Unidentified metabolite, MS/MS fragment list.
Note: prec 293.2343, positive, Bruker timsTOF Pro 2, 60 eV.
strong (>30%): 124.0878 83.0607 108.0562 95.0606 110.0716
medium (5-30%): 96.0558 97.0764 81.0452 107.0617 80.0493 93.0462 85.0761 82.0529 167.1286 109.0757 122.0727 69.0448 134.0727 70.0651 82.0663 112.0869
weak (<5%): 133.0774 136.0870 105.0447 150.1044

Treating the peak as [M+H]+ leaves a neutral of 293.2343 - 1.0073 = 292.2270 Da.
7 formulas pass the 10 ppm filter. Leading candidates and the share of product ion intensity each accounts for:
C13H29FN4O2 -1.5 ppm, 13%
C16H28N4O +2.4 ppm, 100%
C14H33N2O2P -3.2 ppm, 44%
C15H33ClN2O -3.8 ppm, 10%
C9H25FN10 +7.7 ppm, 25%
The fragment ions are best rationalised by C16H28N4O (delta +2.4 ppm, RDBE 5).
How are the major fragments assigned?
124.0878 C6H10N3+, loss of C10H19NO
110.0716 C5H8N3+, loss of C11H21NO
108.0562 C5H6N3+, loss of C11H23NO
97.0764 C5H9N2+, loss of C11H20N2O
96.0558 C4H6N3+, loss of C12H23NO
95.0606 C5H7N2+, loss of C11H22N2O
83.0607 C4H7N2+, loss of C12H22N2O
Structural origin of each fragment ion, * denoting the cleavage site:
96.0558 *N(*)c1cnn(C)c1
83.0607 *c1cnn(C)c1
The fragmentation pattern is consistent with N1(C(=O)C(CCC)C(C)C)CCN(c2cnn(C)c2)CC1, formula C16H28N4O.
